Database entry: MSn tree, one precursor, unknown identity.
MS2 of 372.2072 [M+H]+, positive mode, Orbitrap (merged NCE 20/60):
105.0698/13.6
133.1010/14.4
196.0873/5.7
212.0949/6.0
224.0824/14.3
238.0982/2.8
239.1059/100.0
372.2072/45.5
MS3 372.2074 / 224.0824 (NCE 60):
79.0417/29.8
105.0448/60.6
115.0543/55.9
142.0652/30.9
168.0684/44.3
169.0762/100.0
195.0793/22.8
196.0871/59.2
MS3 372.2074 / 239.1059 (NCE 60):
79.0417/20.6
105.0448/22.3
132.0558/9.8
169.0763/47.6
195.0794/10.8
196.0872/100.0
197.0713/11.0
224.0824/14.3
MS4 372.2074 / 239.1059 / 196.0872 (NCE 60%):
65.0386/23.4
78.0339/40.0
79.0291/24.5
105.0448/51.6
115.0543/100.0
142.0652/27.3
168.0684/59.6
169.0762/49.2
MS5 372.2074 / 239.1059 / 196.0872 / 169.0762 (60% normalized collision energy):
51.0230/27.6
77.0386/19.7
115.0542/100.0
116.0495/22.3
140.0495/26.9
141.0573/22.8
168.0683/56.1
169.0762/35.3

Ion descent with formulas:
C24H26N3O+, minus C11H16 gives C13H10N3O+
C24H26N3O+, minus C10H13 gives C14H13N3O+, minus C2H3O gives C12H10N3+, minus CHN gives C11H9N2+
{"formula": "C24H25N3O", "smiles": "COc1ccc(-n2cnc3cc(NCc4ccc(C(C)C)cc4)ccc32)cc1"}
